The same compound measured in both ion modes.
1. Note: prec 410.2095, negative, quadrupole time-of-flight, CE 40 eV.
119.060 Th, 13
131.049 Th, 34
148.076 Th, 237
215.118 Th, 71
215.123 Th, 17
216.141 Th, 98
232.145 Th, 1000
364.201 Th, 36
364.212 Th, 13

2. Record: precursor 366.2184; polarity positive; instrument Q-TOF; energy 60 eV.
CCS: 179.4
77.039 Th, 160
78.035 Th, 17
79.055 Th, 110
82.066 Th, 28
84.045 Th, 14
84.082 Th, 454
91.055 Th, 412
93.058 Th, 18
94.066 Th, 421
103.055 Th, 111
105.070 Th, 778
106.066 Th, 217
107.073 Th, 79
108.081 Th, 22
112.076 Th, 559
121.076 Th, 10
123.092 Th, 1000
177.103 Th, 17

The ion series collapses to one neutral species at 365.2113 from 410.2095 as [M+HCOO]-; 365.2111 from 366.2184 as [M+H]+.
What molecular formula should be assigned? C22H27N3O2. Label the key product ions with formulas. from the [M+HCOO]- precursor, 364.201 C22H26N3O2-, 232.145 C13H18N3O-, 216.141 C14H18NO-, 215.118 C13H15N2O-, 148.076 C9H10NO-. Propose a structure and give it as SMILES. Cc1cncc(CNC(=O)C2CCN(C(=O)CCc3ccccc3)CC2)c1.
